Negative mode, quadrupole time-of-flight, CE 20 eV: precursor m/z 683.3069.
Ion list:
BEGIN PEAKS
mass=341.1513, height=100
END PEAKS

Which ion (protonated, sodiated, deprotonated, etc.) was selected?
[2M-H]-
Composition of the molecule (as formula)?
C19H22N2O4
Write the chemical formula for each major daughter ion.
341.1513 C19H21N2O4-
Anyone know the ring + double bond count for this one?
10
